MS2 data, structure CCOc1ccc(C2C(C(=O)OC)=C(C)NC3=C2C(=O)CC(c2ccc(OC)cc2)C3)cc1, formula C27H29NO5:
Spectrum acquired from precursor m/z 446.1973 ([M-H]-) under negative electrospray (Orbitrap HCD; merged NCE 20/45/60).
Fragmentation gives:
92.027 [8%] "C6H4O-"
93.035 [9%] "C6H5O-"
149.048 [5%] "C8H7NO2-"
164.072 [12%] "C9H10NO2-"
216.066 [7%] "C12H10NO3-"
254.082 [13%] "C15H12NO3-"
255.090 [9%] "C15H13NO3-"
264.103 [5%] "C17H14NO2-"
265.111 [6%] "C17H15NO2-"
266.119 [7%] "C17H16NO2-"
294.077 [8%]
308.093 [4%] "C18H14NO4-"
309.101 [7%] "C18H15NO4-"
310.108 [8%] "C18H16NO4-"
324.124 [44%] "C19H18NO4-"
356.129 [6%] "C23H18NO3-"
358.145 [19%] "C23H20NO3-"
384.124 [4%] "C24H18NO4-"
402.135 [5%] "C24H20NO5-"
446.197 [100%] "C27H28NO5-"
